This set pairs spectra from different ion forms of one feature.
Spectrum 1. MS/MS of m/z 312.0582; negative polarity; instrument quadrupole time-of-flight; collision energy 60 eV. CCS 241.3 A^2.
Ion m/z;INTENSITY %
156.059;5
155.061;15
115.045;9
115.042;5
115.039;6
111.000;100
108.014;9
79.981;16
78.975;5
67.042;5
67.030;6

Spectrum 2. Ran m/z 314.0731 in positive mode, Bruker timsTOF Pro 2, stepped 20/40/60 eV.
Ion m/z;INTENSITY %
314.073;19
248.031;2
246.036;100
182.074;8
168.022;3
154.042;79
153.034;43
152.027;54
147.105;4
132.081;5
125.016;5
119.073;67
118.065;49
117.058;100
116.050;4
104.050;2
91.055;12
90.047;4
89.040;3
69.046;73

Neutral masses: 313.0655 from 312.0582 as [M-H]-; 313.0658 from 314.0731 as [M+H]+.
- Deduce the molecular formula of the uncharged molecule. C13H16ClN3O2S
- MS2 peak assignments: from the [M+H]+ precursor, 246.036 C10H13ClNO2S+; 154.042 C8H9ClN+; 119.073 C8H9N+; 117.058 C8H7N+; 69.046 C3H5N2+
- Predicted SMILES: CCS(=O)(=O)NCC(c1ccc(Cl)cc1)n1ccnc1
